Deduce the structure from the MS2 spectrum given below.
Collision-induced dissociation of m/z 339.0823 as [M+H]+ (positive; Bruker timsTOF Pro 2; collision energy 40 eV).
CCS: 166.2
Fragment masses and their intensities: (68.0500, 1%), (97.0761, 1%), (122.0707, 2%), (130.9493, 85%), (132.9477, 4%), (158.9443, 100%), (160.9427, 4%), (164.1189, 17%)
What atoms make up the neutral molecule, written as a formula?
C14H19BrN4O
Identify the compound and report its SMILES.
CC(C)c1nc2n(n1)CCCC2NCc1ccc(Br)o1
